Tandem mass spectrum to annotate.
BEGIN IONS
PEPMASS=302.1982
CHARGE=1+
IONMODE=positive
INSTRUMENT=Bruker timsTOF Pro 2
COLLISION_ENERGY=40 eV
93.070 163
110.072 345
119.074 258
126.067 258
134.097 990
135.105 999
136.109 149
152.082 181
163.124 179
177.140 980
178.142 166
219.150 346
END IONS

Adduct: [M+H]+
Neutral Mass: 301.1903
Fragments: 177.140 C11H17N2+, 135.105 C9H13N+, 134.097 C9H12N+
Formula: C16H23N5O
Rdbe: 8
Groups: tertiary amine, pyridine, morpholine
Smiles: CC(C)c1cccc(CN2CCOC(c3nncn3C)C2)n1
